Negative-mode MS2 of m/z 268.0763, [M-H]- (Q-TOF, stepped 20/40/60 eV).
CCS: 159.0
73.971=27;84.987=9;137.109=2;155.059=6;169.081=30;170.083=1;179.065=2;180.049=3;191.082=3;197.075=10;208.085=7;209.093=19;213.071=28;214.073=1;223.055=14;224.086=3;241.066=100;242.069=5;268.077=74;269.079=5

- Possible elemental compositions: C11H15N3O3S (+0.6 ppm), C11H12F5NO (-1.2 ppm), C19H11NO (-1.8 ppm), C10H17ClFNO4 (+2.1 ppm), C7H14F2N5O2P (-6.5 ppm); 28 CHNOPSFCl formulas within 10 ppm
- what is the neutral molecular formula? C11H15N3O3S
- What's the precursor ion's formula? C11H14N3O3S-
- Enter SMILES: O=C(O)CCC1CCCCN1C(=O)c1cnsn1
